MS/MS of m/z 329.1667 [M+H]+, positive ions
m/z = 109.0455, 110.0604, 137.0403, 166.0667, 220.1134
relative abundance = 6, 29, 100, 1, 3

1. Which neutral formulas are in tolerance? C12H21FN8S (+0.1 ppm), C14H24F4N2S (-0.6 ppm), C19H21FN2O2 (+2.2 ppm), C11H26ClFN6S (-5.5 ppm), C13H26ClFN2O4 (+8.9 ppm); 42 CHNOPSFCl formulas within 10 ppm
2. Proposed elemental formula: C19H21FN2O2
3. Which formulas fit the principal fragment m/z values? 137.0403 C8H6FO+; 110.0604 C6H8NO+; 109.0455 C7H6F+
4. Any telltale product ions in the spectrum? 109.0455 = fluorobenzyl
5. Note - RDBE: 10
6. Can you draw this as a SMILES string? Cc1ccc(F)c(C(=O)N2CCC(Oc3ccncc3C)CC2)c1
7. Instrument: Bruker timsTOF Pro 2
8. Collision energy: 40 eV
9. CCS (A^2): 186.7
